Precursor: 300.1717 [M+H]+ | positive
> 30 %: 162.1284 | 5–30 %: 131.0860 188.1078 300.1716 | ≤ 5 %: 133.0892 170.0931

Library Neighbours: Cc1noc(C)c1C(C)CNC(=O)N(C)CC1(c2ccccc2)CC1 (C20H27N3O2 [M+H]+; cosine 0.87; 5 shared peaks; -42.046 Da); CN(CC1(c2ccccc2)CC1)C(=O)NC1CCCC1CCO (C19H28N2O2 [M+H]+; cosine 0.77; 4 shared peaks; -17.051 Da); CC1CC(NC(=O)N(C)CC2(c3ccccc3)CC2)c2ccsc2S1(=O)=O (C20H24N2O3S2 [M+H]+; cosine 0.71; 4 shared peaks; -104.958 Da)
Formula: C17H21N3O2
Precursor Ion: C17H22N3O2+
Fragments: 188.1078 C12H14NO+, 162.1284 C11H16N+, 131.0860 C10H11+
Smiles: Cc1cc(CNC(=O)N(C)CC2(c3ccccc3)CC2)on1
Name: 3-methyl-1-[(3-methyl-1,2-oxazol-5-yl)methyl]-3-[(1-phenylcyclopropyl)methyl]urea
Instrument: Bruker timsTOF Pro 2
Collision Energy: 20 eV
Ccs: 166.1
